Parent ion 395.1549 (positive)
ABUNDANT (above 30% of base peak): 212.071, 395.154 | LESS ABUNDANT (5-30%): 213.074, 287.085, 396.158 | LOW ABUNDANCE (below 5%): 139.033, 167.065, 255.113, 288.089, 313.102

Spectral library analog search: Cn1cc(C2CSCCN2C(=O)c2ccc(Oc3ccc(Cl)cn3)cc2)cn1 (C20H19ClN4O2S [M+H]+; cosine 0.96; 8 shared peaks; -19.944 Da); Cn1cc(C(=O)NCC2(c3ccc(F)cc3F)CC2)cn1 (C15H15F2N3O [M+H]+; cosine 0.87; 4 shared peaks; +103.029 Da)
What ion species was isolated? [M+H]+
Top-ranked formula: C21H22N4O2S
Give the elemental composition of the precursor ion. C21H23N4O2S+
What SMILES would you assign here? Cc1ccc(Oc2ccc(C(=O)N3CCSCC3c3cnn(C)c3)cc2)nc1
Which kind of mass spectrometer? Bruker timsTOF Pro 2
Which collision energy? 20 eV
CCS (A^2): 190.6
